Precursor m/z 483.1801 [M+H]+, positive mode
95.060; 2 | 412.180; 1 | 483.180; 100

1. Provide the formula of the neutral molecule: C23H26N6O4S
2. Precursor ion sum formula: C23H27N6O4S+
3. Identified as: 1-{2-METHYL-5-[5-(PYRROLIDINE-1-CARBONYL)-1,2,4-OXADIAZOL-3-YL]BENZENESULFONYL}-4-(PYRIDIN-2-YL)PIPERAZINE
4. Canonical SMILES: Cc1ccc(-c2noc(C(=O)N3CCCC3)n2)cc1S(=O)(=O)N1CCN(c2ccccn2)CC1
5. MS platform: Orbitrap ID-X
6. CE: NCE 20%
